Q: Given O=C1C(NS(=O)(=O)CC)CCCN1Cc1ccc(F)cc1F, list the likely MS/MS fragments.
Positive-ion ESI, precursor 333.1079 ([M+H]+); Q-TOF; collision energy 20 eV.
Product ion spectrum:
127.036 999 C7H5F2+
196.094 41 C11H12F2N+
239.100 147 C12H13F2N2O+
241.115 133 C12H15F2N2O+
287.067 38 C12H13F2N2O2S+
315.098 39 C14H17F2N2O2S+
333.109 706 C14H19F2N2O3S+
